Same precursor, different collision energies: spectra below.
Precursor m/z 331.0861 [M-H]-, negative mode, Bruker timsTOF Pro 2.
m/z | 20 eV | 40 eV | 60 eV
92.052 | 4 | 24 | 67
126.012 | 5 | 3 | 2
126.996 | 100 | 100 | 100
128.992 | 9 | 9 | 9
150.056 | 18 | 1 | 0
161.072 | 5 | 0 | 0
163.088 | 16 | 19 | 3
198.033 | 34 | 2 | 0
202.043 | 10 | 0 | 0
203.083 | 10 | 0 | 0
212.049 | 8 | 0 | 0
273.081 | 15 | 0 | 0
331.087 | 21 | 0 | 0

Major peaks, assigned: 273.081 C15H14ClN2O-, 198.033 C9H9ClNO2-, 163.088 C9H11N2O-, 150.056 C8H8NO2-, 126.996 C6H4ClO-, 92.052 C6H6N-. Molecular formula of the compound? C17H17ClN2O3. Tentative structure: CC(NC(=O)COc1ccc(Cl)cc1)C(=O)Nc1ccccc1.
